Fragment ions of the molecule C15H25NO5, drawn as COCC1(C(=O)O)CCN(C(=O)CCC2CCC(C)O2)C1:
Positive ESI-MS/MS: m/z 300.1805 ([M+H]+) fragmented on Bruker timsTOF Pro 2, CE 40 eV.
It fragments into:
110.061 100 C6H8NO+
160.098 48 C7H14NO3+
95.086 37 C7H11+
81.071 32 C6H9+
142.087 27 C7H12NO2+
113.060 17 C6H9O2+
123.081 12 C8H11O+
82.066 8 C5H8N+
83.050 7 C5H7O+
79.055 7 C6H7+
114.092 6 C6H12NO+
84.081 5 C5H10N+
128.071 5 C6H10NO2+
112.076 4 C6H10NO+
85.029 4 C4H5O2+
93.070 3 C7H9+
99.045 3 C5H7O2+
282.171 2 C15H24NO4+
96.045 2 C5H6NO+
99.081 2 C6H11O+
